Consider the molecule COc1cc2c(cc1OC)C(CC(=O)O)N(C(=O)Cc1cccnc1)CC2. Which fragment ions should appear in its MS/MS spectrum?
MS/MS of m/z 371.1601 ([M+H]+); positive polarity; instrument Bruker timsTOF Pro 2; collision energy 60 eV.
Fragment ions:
DOMINANT (> 30 %): 192.103,176.072,93.058,177.078,92.050,148.076 | INTERMEDIATE (5–30 %): 120.045,131.073
